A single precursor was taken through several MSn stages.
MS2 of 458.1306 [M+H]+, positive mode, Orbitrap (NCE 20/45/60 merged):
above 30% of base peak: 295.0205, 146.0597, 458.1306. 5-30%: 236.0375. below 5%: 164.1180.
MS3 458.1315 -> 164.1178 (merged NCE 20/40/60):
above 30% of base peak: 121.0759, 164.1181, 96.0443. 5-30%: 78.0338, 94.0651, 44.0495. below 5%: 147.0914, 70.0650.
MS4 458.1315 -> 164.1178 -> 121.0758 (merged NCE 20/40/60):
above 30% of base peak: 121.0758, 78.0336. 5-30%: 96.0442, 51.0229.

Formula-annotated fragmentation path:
C21H24N5O3S2+ -(C12H10N2O3S2)-> C9H14N3+ -(C2H5N)-> C7H9N2+
Neutral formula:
C21H23N5O3S2
Structural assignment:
c1cccnc1N1CCN(C(=O)c2ccc(NC3=NC4CS(=O)(=O)CC4S3)cc2)CC1
